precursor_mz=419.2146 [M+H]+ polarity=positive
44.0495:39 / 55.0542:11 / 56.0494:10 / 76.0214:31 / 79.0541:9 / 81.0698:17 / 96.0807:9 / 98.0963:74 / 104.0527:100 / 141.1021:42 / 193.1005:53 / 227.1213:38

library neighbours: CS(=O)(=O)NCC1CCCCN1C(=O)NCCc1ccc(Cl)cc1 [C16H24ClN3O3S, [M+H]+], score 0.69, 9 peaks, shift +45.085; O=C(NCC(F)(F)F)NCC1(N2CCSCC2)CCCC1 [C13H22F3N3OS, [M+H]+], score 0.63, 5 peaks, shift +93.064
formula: C18H34N4O3S2
precursor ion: C18H35N4O3S2+
fragments: 227.1213 C11H19N2OS+; 193.1005 C7H17N2O2S+; 141.1021 C7H13N2O+; 104.0527 C4H10NS+; 98.0963 C6H12N+; 81.0698 C6H9+; 76.0214 C2H6NS+; 44.0495 C2H6N+
groups: tertiary amine, sulfonamide, urea, thioether, piperidine
smiles: C1CCC(CNC(=O)N2CCCCC2CNS(C)(=O)=O)(N2CCSCC2)C1
instrument: Orbitrap ID-X, MSn scans merged into one pseudo-MS2
collision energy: merged NCE 20/30/40/60
